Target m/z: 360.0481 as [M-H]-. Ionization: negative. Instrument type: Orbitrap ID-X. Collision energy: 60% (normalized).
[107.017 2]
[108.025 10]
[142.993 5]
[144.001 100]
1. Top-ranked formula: C15H17ClFNO4S
2. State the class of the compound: Benzene and substituted derivatives / Sulfanilides
3. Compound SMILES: CCOC(=O)C1=CCCCC1S(=O)(=O)Nc1ccc(F)cc1Cl
4. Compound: ethyl 6-(N-(2-chloro-4-fluorophenyl)sulfamoyl)cyclohex-1-enecarboxylate
